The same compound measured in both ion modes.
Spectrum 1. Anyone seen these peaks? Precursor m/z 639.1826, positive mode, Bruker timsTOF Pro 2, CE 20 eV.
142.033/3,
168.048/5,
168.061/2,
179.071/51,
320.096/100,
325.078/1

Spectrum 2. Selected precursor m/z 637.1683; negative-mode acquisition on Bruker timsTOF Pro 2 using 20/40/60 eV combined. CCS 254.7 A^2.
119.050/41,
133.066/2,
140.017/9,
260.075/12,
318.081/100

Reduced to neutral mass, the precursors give 319.0877 from 639.1826 as [2M+H]+; 319.0878 from 637.1683 as [2M-H]-.
{"formula": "C16H17NO4S", "fragments": "from the [2M-H]- precursor, 318.081 C16H16NO4S-; 260.075 C14H14NO2S-; 140.017 C6H6NOS-; 119.050 C8H7O-", "smiles": "CC(NC(=O)Cc1ccsc1)c1ccc(OCC(=O)O)cc1", "name": "2-(4-{1-[2-(thiophen-3-yl)acetamido]ethyl}phenoxy)acetic acid"}
